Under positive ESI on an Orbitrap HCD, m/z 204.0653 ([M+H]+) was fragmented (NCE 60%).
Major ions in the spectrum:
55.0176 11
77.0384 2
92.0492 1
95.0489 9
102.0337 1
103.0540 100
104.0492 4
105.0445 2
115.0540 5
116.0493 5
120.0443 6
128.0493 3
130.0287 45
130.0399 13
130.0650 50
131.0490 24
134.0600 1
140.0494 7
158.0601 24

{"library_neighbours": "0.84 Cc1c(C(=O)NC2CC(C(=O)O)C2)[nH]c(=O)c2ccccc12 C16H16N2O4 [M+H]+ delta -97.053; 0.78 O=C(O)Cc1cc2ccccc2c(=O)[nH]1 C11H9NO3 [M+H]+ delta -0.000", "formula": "C11H9NO3", "name": "4-Methyl-1-oxo-1,2-dihydroisoquinoline-3-carboxylic acid", "smiles": "Cc1c(C(=O)O)[nH]c(=O)c2ccccc12"}
